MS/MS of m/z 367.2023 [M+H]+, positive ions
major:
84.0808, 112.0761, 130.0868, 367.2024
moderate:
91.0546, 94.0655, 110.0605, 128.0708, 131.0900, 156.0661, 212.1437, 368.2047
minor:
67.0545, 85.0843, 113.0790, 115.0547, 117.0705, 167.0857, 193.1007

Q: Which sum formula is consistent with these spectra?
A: C22H26N2O3
Q: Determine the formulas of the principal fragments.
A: 130.0868 C6H12NO2+; 112.0761 C6H10NO+; 84.0808 C5H10N+
Q: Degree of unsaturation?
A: 11
Q: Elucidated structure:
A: O=C(O)C1CCN(C(=O)NCCC(c2ccccc2)c2ccccc2)CC1
Q: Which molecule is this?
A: 1-[(3,3-diphenylpropyl)carbamoyl]piperidine-4-carboxylic acid
Q: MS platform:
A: Bruker timsTOF Pro 2
Q: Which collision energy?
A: 20/40/60 eV combined
Q: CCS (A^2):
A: 192.6
